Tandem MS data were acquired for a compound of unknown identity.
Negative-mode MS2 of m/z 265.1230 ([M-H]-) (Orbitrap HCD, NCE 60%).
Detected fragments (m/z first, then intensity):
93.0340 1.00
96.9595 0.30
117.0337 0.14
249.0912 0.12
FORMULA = C18H18O2
GROUPS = phenol; benzene ring
SMILES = CC=C(C(=CC)c1ccc(O)cc1)c1ccc(O)cc1
NAME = dienestrol
